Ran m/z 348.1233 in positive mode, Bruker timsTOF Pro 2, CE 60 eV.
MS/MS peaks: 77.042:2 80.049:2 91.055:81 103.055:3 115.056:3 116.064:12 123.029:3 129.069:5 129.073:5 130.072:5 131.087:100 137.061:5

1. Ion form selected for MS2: [M+Na]+
2. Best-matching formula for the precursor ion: C16H23NNaO4S+
3. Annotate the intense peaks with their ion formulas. 131.087 C10H11+, 129.069 C10H9+, 116.064 C9H8+, 91.055 C7H7+
4. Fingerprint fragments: 91.055 = benzyl/tropylium
5. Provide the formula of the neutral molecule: C16H23NO4S
6. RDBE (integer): 6
7. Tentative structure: COC(=O)C(C)(C)CS(=O)(=O)NC1CCCc2ccccc21
